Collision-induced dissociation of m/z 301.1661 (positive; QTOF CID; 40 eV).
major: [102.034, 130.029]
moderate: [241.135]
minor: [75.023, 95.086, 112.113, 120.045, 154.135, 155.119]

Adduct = [M+H]+
Neutral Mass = 300.1586
Formula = C16H20N4O2
Groups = amide, primary amine, benzene ring, piperidine
Smiles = C1(C)CCCN(C(=O)c2ccc(-c3ncon3)cc2)C1CN
